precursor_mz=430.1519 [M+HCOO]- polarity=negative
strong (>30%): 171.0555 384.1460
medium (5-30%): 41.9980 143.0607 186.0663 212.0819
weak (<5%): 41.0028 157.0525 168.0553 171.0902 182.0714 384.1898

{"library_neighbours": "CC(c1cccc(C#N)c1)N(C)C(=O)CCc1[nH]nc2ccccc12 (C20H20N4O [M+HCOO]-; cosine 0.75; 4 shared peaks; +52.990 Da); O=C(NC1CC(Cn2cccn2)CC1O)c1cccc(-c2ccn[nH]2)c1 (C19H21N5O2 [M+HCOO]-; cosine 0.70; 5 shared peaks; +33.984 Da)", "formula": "C22H19N5O2", "neutral_losses": "CH2O2 (formic acid from the adduct) to 384.1460", "diagnostic_ions": "41.9980 = cyanate", "smiles": "O=C(NCCn1nc(-c2ccccc2)ccc1=O)c1cc(-c2ccccc2)n[nH]1", "instrument": "Orbitrap ID-X", "collision_energy": "merged NCE 15/20/60"}
